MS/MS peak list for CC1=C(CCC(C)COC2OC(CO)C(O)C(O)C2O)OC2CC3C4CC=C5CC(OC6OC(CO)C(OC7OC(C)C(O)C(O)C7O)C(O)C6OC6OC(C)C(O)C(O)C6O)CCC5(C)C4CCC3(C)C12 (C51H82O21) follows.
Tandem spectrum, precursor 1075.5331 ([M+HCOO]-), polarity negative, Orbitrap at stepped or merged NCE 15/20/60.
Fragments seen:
STRONG (> 30 %) | 59.0132 [C2H3O2-]; 71.0132 [C3H3O2-]; 73.0290 [C3H5O2-]; 85.0289 [C4H5O2-]; 89.0237; 101.0235; 113.0235
